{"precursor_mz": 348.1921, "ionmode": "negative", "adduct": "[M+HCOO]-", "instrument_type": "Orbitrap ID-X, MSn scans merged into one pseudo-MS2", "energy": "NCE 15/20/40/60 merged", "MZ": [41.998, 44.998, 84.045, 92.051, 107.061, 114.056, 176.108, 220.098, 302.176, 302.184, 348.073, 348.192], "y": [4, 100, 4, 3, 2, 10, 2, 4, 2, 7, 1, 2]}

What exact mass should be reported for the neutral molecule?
303.1947
Formula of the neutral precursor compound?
C17H25N3O2
Degrees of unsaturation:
7
Functional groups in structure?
amide; pyridine; piperidine
Annotated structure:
Cc1cc(N2CCC(CNC(=O)C3CCOC3)CC2)ccn1
